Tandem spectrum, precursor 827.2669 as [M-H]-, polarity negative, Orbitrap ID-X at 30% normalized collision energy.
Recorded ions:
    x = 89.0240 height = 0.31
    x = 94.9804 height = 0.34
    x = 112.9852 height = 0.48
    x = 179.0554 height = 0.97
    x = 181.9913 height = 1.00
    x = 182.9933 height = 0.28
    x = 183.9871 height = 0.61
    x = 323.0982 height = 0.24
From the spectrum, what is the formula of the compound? C30H52O26
Biosynthetic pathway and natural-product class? Carbohydrates; Saccharides; Polysaccharides
Which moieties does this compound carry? alcohol; glycoside
Write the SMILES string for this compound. OCC1OC(OC2(COC3(COC4(COC5(CO)OC(CO)C(O)C5O)OC(CO)C(O)C4O)OC(CO)C(O)C3O)OC(CO)C(O)C2O)C(O)C(O)C1O
Compound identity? 1F-Fructofuranosylnystose
Reported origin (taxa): Saussurea costus, Allium cepa
